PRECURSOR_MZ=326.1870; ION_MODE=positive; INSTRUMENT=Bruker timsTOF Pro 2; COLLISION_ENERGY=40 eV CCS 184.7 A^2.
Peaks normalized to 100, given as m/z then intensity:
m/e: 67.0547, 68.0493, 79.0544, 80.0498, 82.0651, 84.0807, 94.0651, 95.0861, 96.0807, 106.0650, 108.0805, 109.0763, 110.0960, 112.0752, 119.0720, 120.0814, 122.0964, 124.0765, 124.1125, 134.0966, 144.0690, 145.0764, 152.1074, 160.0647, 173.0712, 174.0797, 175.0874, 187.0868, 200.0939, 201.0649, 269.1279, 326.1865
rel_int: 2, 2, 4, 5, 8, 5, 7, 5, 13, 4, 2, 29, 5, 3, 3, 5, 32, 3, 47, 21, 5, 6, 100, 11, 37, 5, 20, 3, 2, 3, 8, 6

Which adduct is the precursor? [M+H]+
Annotated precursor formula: C19H24N3O2+
Dominant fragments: 173.0712 C10H9N2O+; 152.1074 C9H14NO+; 124.1125 C8H14N+
Annotate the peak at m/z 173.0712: C10H9N2O+
Best-fit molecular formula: C19H23N3O2
Ring/double-bond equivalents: 10
Name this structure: 1-cyclopropyl-N-(8-methoxyquinolin-5-yl)piperidine-4-carboxamide
Structure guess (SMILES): COc1ccc(NC(=O)C2CCN(C3CC3)CC2)c2cccnc12
